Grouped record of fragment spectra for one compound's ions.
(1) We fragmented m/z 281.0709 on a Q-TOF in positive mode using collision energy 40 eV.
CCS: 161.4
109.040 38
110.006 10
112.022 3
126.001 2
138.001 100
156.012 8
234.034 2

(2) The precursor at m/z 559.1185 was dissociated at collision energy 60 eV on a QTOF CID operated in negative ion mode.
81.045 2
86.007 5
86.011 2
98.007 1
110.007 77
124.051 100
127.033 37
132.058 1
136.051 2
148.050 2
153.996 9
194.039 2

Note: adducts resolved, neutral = 280.0636 from 281.0709 as [M+H]+, 280.0629 from 559.1185 as [2M-H]-.
{"formula": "C11H12N4O3S", "fragments": "from the [2M-H]- precursor, 153.996 C6H4NO2S-; 127.033 C5H7N2S-; 124.051 C5H6N3O-; 110.007 C5H4NS-; 86.007 C3H4NS-", "smiles": "Cc1cc(C(=O)NCCc2nc(C(=O)O)cs2)n[nH]1", "name": "2-{2-[(5-methyl-1H-pyrazol-3-yl)formamido]ethyl}-1,3-thiazole-4-carboxylic acid"}
